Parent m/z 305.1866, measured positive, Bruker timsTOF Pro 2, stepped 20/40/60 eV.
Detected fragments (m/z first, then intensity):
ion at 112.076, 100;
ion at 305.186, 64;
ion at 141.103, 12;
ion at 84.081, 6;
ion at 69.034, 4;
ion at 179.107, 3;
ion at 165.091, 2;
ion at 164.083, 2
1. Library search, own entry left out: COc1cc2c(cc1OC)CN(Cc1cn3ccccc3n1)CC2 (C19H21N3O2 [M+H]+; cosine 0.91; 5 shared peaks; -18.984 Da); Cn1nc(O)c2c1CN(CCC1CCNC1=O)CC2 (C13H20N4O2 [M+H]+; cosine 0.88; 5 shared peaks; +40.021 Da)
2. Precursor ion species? [M+H]+
3. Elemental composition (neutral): C17H24N2O3
4. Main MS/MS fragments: 141.103 C7H13N2O+; 112.076 C6H10NO+; 84.081 C5H10N+; 69.034 C4H5O+
5. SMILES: COc1cc2c(cc1OC)CN(CCN1CCCC1=O)CC2
